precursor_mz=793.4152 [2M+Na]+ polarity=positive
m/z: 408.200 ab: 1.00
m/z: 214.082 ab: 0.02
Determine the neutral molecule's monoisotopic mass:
385.2114
Molecular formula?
C20H27N5O3
Instrument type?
Bruker timsTOF Pro 2
CE:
20/40/60 eV combined
Collision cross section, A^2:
284.2
